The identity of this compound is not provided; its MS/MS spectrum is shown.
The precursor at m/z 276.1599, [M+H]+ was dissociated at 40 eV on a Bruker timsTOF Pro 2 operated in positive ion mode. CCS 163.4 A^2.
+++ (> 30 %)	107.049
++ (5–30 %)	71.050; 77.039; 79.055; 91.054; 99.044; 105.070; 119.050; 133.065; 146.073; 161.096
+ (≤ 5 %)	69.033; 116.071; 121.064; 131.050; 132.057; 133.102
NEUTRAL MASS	275.1521
FRAGMENTS	119.050 C8H7O+; 107.049 C7H7O+; 99.044 C5H7O2+; 91.054 C7H7+; 77.039 C6H5+
DIAGNOSTIC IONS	91.054 = benzyl/tropylium; 77.039 = phenyl
FORMULA	C16H21NO3
GROUPS	amide, benzene ring
SMILES	O=C(NCc1ccccc1OCC1CC1)C1CCOC1
